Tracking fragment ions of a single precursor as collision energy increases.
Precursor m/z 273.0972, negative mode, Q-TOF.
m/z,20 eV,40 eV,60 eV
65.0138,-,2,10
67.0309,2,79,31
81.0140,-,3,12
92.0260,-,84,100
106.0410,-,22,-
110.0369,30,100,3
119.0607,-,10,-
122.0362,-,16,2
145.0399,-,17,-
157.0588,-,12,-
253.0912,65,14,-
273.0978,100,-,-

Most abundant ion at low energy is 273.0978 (C11H12F3N4O-); at high energy it is 92.0260 (C4H2N3-).
Adduct	[M-H]-
Formula	C11H13F3N4O
Smiles	O=C(NCC12CNCC1(C(F)(F)F)C2)c1ccn[nH]1
